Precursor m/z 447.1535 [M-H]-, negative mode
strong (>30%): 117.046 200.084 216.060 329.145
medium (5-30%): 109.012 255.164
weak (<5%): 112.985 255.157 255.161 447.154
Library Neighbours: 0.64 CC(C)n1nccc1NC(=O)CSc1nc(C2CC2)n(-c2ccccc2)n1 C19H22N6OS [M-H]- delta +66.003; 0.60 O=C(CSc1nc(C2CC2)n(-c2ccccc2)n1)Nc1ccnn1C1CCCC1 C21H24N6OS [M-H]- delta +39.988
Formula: C21H28N4O3S2
Rdbe: 10
Groups: amide, sulfone, thioether, benzene ring
Smiles: CC(C)CN(C(=O)CSc1nc(C2CC2)n(-c2ccccc2)n1)C1CCS(=O)(=O)C1
Instrument: Bruker timsTOF Pro 2
Collision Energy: 20/40/60 eV combined
Ccs: 214.0
